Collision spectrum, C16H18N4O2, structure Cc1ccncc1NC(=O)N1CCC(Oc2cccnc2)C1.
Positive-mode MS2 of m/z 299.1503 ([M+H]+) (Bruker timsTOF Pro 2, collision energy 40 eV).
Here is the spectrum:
- intermediate: 96.045, 107.061
- dominant: 135.056
